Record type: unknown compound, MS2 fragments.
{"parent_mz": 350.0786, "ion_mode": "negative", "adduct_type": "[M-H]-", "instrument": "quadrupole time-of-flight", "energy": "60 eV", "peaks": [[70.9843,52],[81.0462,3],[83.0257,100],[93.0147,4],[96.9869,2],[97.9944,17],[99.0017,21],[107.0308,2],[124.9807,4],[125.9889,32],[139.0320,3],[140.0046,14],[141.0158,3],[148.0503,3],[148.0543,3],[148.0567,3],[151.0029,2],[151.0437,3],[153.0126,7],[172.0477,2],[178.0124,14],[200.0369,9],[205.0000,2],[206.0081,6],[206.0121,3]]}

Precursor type [M-H]-; M(neutral) = 350.0786 + 1.0073 = 351.0859 Da.
10 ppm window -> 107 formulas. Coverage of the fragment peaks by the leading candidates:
C11H13N9O3S -0.9 ppm, 99%
C13H16F3N3O3S -1.6 ppm, 99%
C16H15F2N3O2S +1.6 ppm, 100%
C10H17N5O7S +2.9 ppm, 99%
C14H20F2NO3PS -3.1 ppm, 96%
No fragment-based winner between C16H15F2N3O2S and C11H13N9O3S; C16H15F2N3O2S is assigned (+1.6 ppm, RDBE 10).
With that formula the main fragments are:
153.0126 C6H5N2OS-, loss of C10H9F2NO
148.0567 C9H7FN-, loss of C7H7FN2O2S
125.9889 C4H2N2OS-, loss of C12H12F2NO
124.9807 C4HN2OS-, loss of C12H13F2NO
97.9944 C3H2N2S-, loss of C13H12F2NO2
93.0147 C6H2F-, loss of C10H12FN3O2S
Putative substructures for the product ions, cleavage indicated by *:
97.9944 *Nc1nc(*)cs1
On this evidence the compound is N-cyclopropyl-N-[(2,4-difluorophenyl)methyl]-2-acetamido-1,3-thiazole-4-carboxamide (C16H15F2N3O2S), SMILES CC(=O)Nc1nc(C(=O)N(Cc2ccc(F)cc2F)C2CC2)cs1.
